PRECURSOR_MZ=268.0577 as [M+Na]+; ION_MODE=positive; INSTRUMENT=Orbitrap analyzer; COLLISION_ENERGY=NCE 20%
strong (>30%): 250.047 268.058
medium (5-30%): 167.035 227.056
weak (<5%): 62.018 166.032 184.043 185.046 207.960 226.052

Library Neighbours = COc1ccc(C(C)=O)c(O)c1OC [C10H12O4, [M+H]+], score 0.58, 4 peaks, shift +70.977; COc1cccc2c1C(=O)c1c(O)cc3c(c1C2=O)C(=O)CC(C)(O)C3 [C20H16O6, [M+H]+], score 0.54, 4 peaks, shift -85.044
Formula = C13H11NO4
Smiles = [nH]1c(-c2ccccc2OC)ccc(C(=O)O)c1=O
